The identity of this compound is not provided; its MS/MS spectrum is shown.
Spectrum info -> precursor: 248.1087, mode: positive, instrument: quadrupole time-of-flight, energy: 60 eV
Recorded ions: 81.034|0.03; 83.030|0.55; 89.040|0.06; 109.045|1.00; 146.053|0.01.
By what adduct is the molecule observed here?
[M+H]+
What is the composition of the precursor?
C14H15FNO2+
Base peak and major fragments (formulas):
109.045 C7H6F+
What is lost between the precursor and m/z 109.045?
C7H9NO2
Best-fit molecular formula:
C14H14FNO2
Total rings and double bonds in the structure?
8
Groups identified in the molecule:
amide, benzene ring, furan, aryl fluoride
Best-matching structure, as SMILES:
O=C(CCc1ccco1)NCc1ccccc1F
Identify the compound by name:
N-[(2-fluorophenyl)methyl]-3-(furan-2-yl)propanamide
